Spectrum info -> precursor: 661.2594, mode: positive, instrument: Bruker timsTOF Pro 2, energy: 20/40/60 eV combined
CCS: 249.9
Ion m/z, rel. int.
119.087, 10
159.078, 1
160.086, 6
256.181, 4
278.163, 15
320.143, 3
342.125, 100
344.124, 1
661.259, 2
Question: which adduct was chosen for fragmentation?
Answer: [2M+Na]+
Question: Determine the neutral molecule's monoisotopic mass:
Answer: 319.1354
Question: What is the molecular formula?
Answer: C16H21N3O2S
Question: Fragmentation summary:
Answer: 160.086 C7H11N3Na+; 119.087 C9H11+
Question: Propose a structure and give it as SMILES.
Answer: Cc1ccc(CS(=O)(=O)c2nnc3n2CCCCC3)cc1C
Question: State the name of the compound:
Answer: 3-[(3,4-dimethylphenyl)methanesulfonyl]-5H,6H,7H,8H,9H-[1,2,4]triazolo[4,3-a]azepine
